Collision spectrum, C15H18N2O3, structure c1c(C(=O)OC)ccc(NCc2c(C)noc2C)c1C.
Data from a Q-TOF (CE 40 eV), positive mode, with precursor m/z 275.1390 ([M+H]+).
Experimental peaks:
# large
134.061 [C8H8NO+], 110.061 [C6H8NO+], 106.066 [C7H8N+], 157.089, 82.066 [C5H8N+]
# medium
107.073 [C7H9N+], 156.082, 198.092 [C13H12NO+], 166.087 [C9H12NO2+], 178.087 [C10H12NO2+], 68.050 [C4H6N+], 117.059 [C8H7N+], 121.066 [C8H9O+], 144.046 [C9H6NO+], 149.060 [C9H9O2+], 160.076 [C10H10NO+]
